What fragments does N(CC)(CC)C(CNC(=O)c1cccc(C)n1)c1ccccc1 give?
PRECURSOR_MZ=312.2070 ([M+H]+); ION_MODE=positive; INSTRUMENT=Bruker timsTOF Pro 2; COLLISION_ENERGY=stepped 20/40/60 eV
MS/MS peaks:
65.039 (49) C5H5+ | 77.039 (26) C6H5+ |
92.050 (862) C6H6N+ | 103.055 (97) C8H7+ |
120.045 (116) C7H6NO+ | 221.108 (194) C15H13N2+ |
239.118 (999) C15H15N2O+ | 312.207 (70) C19H26N3O+
Ion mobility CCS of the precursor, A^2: 178.6
